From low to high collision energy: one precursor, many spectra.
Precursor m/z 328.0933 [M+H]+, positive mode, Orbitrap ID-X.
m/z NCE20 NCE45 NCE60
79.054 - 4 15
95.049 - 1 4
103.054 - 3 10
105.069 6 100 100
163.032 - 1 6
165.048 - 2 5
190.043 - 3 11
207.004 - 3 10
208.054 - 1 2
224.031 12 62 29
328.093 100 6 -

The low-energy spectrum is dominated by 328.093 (C17H18N3S2+), the high-energy spectrum by 105.069 (C8H9+).
1. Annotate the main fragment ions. 224.031 C9H10N3S2+; 207.004 C9H7N2S2+; 190.043 C9H8N3S+; 105.069 C8H9+; 103.054 C8H7+; 79.054 C6H7+
2. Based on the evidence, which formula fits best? C17H17N3S2
3. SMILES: Nc1nc(SCCc2ccccc2)nc2sc3c(c12)CCC3
